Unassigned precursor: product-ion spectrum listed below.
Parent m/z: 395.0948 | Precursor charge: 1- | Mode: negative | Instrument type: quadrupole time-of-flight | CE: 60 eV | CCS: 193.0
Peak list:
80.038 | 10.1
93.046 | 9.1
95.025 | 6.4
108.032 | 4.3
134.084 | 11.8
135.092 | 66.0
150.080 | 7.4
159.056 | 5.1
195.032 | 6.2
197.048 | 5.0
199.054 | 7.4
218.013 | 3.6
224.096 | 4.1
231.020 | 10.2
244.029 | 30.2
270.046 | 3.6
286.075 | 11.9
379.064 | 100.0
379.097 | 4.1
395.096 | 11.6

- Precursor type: [M-H]-
- Suggest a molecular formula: C17H21ClN4O3S
- What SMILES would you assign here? CC1CCCc2nc(S(=O)(=O)Nc3cc(Cl)ccc3C(=O)N(C)C)cn21
